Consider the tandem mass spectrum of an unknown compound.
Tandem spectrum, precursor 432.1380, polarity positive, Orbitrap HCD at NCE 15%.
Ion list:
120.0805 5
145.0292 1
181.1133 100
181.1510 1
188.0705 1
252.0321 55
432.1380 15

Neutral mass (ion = [M+H]+): 432.1380 - 1.0073 = 431.1307 Da.
Of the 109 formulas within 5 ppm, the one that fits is C21H22FN3O4S (-1.8 ppm, RDBE 12).
How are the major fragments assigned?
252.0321 C11H10NO4S+, loss of C10H13FN2
181.1133 C10H14FN2+, loss of C11H9NO4S
120.0805 C8H10N+, loss of C13H13FN2O4S
Observed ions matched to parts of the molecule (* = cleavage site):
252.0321 *S(=O)(=O)CCNC(=O)c1cc2ccccc2o1
181.1133 *N1CCN(c2ccccc2F)CC1
Assigned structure c1c(C(=O)NCCS(=O)(=O)N2CCN(c3ccccc3F)CC2)oc2ccccc12; molecular formula C21H22FN3O4S.
